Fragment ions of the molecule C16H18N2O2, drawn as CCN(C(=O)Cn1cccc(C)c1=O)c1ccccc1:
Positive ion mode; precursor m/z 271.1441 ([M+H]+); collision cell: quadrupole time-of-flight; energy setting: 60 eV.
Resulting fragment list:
{"msms": {"92.049": 100, "93.058": 5, "94.066": 48, "122.059": 26, "150.056": 6}}
CCS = 157.1
